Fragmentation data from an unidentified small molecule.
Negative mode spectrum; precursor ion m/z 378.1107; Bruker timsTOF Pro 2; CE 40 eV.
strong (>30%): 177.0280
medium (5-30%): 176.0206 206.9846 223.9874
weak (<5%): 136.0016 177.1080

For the [M-H]- case the neutral comes to 378.1107 + 1.0073 = 379.1180 Da.
124 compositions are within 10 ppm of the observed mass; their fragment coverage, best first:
C10H26N3O8PS +0.4 ppm, 100%
C15H20F3N3O3S +0.6 ppm, 100%
C13H17N9O3S +1.2 ppm, 100%
C10H18FN9O4S -1.8 ppm, 100%
C11H19FN7O5P +2.8 ppm, 100%
Candidates C15H20F3N3O3S and C13H17N9O3S explain the spectrum equally; C15H20F3N3O3S is correct (+0.6 ppm, RDBE 6).
Explained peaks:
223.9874 C6H3F3N2O2S-, loss of C9H16NO
206.9846 C6H2F3N2OS-, loss of C9H17NO2
177.0280 C6H4F3N2O-, loss of C9H15NO2S
Product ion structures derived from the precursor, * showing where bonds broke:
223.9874 *S(=O)Cc1nc(O)cc(C(F)(F)F)n1
206.9846 *c1cc(C(F)(F)F)nc(CS(*)=O)n1
177.0280 *Cc1nc(O)cc(C(F)(F)F)n1
Correct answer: CC(C(=O)NC1CCCCC1)S(=O)Cc1nc(O)cc(C(F)(F)F)n1 with formula C15H20F3N3O3S
